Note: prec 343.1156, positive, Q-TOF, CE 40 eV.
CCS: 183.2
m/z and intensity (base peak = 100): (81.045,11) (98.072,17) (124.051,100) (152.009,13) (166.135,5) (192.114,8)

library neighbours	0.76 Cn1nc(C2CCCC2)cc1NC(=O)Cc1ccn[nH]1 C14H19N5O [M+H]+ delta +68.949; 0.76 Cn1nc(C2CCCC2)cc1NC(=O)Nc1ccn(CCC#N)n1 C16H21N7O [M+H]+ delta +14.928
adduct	[M+H]+
formula	C13H16F2N6OS
fragments	192.114 C10H14N3O+; 152.009 C3H4F2N3S+; 124.051 C5H6N3O+; 98.072 C4H8N3+
smiles	Cc1c(NC(=O)Nc2nnc(C(F)F)s2)cnn1C1CCCC1
name	3-(1-cyclopentyl-5-methyl-1H-pyrazol-4-yl)-1-[5-(difluoromethyl)-1,3,4-thiadiazol-2-yl]urea
